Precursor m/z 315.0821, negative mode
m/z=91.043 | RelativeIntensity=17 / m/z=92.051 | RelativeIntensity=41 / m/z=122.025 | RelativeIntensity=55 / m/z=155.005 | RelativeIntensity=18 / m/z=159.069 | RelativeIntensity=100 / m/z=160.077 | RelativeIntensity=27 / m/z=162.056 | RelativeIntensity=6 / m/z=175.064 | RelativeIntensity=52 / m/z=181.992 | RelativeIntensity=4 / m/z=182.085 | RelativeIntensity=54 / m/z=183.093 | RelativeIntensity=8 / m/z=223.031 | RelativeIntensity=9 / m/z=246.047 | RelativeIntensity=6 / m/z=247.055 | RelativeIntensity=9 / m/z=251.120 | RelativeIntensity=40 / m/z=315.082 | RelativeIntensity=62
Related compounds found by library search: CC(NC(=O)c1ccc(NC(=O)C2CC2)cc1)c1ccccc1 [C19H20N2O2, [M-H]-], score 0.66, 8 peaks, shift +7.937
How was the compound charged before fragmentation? [M-H]-
Candidate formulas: C13H15ClF2N4O (-2.7 ppm), C8H18ClFN6O2S (+2.9 ppm), C14H10F2N6O (+3.0 ppm), C16H16N2O3S (+3.8 ppm); 30 CHNOPSFCl formulas within 5 ppm
Identify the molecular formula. C16H16N2O3S
Resolved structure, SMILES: C(=O)(Nc1ccc(S(=O)(=O)Nc2ccccc2)cc1)C1CC1
Which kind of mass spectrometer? Orbitrap ID-X
Energy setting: 45% (normalized)
